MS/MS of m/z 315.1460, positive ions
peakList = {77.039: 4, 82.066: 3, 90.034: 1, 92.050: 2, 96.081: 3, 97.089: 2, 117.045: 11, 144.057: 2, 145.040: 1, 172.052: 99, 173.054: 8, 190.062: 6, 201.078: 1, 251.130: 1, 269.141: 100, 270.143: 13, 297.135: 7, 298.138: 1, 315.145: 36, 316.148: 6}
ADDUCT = [M+H]+
FORMULA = C16H18N4O3
FRAGMENTS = 297.135 C16H17N4O2+, 269.141 C15H17N4O+, 172.052 C9H6N3O+, 77.039 C6H5+
NEUTRAL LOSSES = H2O (water) to 297.135, CH2O2 (formic acid (or H2O + CO)) to 269.141
SMILES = c1(C(=O)N2CCCC(C)(C(=O)O)C2)ncn(-c2ccccc2)n1
INSTRUMENT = Bruker timsTOF Pro 2
COLLISION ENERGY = stepped 20/40/60 eV
